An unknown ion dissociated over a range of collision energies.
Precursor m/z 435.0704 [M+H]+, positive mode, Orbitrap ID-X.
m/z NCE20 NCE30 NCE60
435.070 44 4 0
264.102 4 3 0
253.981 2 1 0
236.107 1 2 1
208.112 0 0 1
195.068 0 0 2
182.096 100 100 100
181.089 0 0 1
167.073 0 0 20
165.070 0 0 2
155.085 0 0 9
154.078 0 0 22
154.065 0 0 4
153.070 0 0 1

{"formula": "C23H19BrN2O2", "smiles": "O=C(Nc1ccccc1Br)C1CC(=O)N(c2ccc3c4c(cccc24)CC3)C1"}
